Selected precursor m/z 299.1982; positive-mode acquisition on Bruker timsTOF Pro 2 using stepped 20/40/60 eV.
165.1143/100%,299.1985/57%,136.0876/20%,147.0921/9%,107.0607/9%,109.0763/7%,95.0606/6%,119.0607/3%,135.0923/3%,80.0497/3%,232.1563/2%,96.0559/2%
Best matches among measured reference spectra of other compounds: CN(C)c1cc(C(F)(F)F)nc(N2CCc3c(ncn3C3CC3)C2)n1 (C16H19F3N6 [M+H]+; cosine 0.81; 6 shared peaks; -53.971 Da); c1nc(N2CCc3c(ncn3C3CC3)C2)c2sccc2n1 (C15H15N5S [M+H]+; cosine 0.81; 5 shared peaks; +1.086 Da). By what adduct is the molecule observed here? [M+H]+. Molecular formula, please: C16H22N6. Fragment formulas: 165.1143 C8H13N4+; 147.0921 C9H11N2+; 136.0876 C7H10N3+; 109.0763 C6H9N2+; 107.0607 C6H7N2+. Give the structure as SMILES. Cc1cc(N(C)C)nc(N2CCc3c(ncn3C3CC3)C2)n1. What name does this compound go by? 2-{1-cyclopropyl-1H,4H,5H,6H,7H-imidazo[4,5-c]pyridin-5-yl}-N,N,6-trimethylpyrimidin-4-amine.
